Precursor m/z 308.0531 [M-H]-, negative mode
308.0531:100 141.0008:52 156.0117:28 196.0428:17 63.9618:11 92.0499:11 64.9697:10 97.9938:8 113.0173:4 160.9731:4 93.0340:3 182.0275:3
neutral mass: 309.0606
formula: C13H15N3O2S2
fragments: 196.0428 C9H10NO2S-; 156.0117 C6H6NO2S-; 141.0008 C6H5O2S-
smiles: c1cccc(S(=O)(=O)NC2CCN(c3nccs3)C2)c1
instrument: Orbitrap ID-X
collision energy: NCE 20/45/60 merged
